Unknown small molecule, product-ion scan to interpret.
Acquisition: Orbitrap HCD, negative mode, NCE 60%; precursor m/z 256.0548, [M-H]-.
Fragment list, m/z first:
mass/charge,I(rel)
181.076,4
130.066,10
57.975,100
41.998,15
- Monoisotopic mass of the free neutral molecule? 257.0623
- Parent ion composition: C13H10N3OS-
- Formula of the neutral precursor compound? C13H11N3OS
- SMILES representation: CC1=Nc2ccccc2C1=Cc1[nH]c(=S)[nH]c1O
- Which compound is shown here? PKG drug G1
